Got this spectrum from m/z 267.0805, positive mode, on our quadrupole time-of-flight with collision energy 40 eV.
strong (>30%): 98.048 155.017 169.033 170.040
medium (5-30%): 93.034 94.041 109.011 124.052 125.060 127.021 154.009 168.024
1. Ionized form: [M+H]+
2. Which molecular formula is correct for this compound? C12H14N2O3S
3. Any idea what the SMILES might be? COc1ccc(SCc2nnc(C)o2)cc1OC
